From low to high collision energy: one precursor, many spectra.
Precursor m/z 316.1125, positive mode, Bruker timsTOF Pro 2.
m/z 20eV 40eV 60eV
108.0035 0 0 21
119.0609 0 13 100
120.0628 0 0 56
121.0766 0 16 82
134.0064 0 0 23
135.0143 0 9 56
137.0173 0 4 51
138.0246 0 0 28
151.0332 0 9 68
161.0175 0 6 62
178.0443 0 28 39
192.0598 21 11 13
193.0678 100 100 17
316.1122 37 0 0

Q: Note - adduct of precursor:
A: [M+H]+
Q: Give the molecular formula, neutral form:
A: C16H17N3O2S
Q: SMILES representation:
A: COc1ccc(OCc2nc(-c3cn(C)nc3C)cs2)cc1
